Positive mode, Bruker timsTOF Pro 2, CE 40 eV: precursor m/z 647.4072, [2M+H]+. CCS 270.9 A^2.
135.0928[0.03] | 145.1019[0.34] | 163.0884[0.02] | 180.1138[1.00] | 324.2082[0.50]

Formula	C20H25N3O
Precursor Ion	C40H51N6O2+
Smiles	c1cccc2c1C(NC(=O)Cc1n[nH]c3c1CCCC3)CC2(C)C
Name	N-(3,3-dimethyl-2,3-dihydro-1H-inden-1-yl)-2-(4,5,6,7-tetrahydro-1H-indazol-3-yl)acetamide
